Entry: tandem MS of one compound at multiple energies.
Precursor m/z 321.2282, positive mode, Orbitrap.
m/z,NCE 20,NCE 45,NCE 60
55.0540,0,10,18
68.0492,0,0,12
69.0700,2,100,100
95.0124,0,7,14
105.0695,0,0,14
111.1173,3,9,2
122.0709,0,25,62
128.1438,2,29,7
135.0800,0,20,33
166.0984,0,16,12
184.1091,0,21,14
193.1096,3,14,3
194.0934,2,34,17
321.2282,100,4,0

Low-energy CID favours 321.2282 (C17H29N4O2+), whereas high-energy CID favours 69.0700 (C5H9+).
adduct	[M+H]+
fragments	194.0934 C9H12N3O2+; 193.1096 C9H13N4O+; 166.0984 C8H12N3O+; 135.0800 C9H11O+; 128.1438 C8H18N+; 122.0709 C6H8N3+; 69.0700 C5H9+; 68.0492 C4H6N+
formula	C17H28N4O2
smiles	O=C(Cc1nc(C2CCOCC2)n[nH]1)NCCCC1CCCC1
